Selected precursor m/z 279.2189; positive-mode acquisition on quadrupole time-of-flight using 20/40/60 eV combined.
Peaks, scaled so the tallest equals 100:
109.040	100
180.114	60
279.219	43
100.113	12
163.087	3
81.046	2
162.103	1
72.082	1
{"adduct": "[M+H]+", "neutral_mass": "278.2107", "precursor_ion": "C15H27N4O+", "formula": "C15H26N4O", "name": "4-methyl-N-[2-methyl-2-(3-methylpiperidin-1-yl)propyl]-1H-pyrazole-3-carboxamide", "smiles": "Cc1c[nH]nc1C(=O)NCC(C)(C)N1CCCC(C)C1"}
